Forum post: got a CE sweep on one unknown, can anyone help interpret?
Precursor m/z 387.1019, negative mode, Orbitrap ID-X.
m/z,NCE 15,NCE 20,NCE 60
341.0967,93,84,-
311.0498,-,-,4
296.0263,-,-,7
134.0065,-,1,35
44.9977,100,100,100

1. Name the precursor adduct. [M+HCOO]-
2. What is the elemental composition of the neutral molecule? C18H18N2O3S
3. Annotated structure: COc1ccc(C(C)NC(=O)c2ccc3ncsc3c2)cc1OC
